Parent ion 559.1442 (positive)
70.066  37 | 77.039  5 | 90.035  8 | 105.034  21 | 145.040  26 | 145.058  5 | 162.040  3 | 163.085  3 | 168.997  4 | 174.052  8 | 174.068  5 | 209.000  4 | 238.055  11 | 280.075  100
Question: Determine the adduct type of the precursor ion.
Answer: [2M+H]+
Question: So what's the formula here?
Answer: C12H13N3O3S
Question: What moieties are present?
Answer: sulfonamide; benzene ring; pyrrolidine
Question: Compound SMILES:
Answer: n1coc(-c2cccc(S(=O)(=O)N3CCCC3)c2)n1
Question: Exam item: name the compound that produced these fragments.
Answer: 2-[3-(pyrrolidine-1-sulfonyl)phenyl]-1,3,4-oxadiazole
Question: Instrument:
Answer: Bruker timsTOF Pro 2
Question: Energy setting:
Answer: 60 eV
Question: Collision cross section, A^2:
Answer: 215.9
